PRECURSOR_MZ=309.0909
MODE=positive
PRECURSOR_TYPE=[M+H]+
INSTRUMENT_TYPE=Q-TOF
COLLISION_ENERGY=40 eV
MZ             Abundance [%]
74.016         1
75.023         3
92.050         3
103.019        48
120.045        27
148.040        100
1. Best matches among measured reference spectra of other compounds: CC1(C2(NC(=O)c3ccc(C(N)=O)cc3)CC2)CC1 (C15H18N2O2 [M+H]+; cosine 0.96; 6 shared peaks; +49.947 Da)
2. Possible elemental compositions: C10H19ClF2O6 (-0.6 ppm), C14H16N2O4S (+1.8 ppm), C14H13FN2O5 (+9.0 ppm); 63 CHNOPSFCl formulas within 10 ppm
3. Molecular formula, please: C14H16N2O4S
4. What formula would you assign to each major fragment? 148.040 C8H6NO2+; 120.045 C7H6NO+; 103.019 C7H3O+
5. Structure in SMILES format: CCOC(=O)C1CSCN1C(=O)c1ccc(C(N)=O)cc1
